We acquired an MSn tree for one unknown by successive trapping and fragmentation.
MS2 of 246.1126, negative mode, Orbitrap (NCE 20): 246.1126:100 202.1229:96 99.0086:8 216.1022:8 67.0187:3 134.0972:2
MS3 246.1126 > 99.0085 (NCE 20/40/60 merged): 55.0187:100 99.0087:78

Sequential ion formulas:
C14H16NO3- -(C10H13N)-> C4H3O3-
ADDUCT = [M-H]-
FORMULA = C14H17NO3
SMILES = Cc1cc(C)c(N2CC(C(=O)O)CC2=O)c(C)c1
